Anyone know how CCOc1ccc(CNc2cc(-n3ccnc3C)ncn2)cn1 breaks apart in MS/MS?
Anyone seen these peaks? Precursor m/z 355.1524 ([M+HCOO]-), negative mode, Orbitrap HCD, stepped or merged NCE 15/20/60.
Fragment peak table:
s >30%: 309.1468 [C16H17N6O-]. m 5-30%: 81.0452 [C4H5N2-]	94.0292 [C5H4NO-]	158.0463	174.0775	279.0988 [C14H11N6O-]	281.1149 [C14H13N6O-]. w <5%: 44.9976	121.0397	159.0662	172.0619.
